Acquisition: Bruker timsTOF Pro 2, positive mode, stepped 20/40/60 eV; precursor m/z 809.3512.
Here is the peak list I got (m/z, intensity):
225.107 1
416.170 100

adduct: [2M+Na]+
neutral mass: 393.1801
formula: C21H23N5O3
fragments: 416.170 C21H23N5NaO3+
